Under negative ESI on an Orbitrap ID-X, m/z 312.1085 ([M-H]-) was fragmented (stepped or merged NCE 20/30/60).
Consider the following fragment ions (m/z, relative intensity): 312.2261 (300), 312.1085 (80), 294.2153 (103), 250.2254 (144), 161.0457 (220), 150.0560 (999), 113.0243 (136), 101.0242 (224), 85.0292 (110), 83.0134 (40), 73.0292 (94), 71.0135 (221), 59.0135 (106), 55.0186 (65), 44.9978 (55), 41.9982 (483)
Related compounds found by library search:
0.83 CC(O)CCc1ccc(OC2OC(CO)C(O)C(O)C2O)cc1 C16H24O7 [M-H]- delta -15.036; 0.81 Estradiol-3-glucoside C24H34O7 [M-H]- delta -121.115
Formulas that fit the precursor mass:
C14H19NO7 (-1.2 ppm), C11H19F3N3O2P (-2.9 ppm), C12H19ClF3N3O (-3.5 ppm), C13H22F3NS2 (+3.8 ppm); 20 CHNOPSFCl formulas within 5 ppm
Empirical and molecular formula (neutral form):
C14H19NO7
Can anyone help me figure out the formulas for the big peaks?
161.0457 C6H9O5-, 150.0560 C8H8NO2-, 101.0242 C4H5O3-, 71.0135 C3H3O2-, 41.9982 CNO-
Superclass/class:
Fatty Acyls / Fatty acyl glycosides
Functional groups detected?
amide, alcohol, glycoside, benzene ring
Structural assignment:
NC(=O)C(OC1OC(CO)C(O)C(O)C1O)c1ccccc1
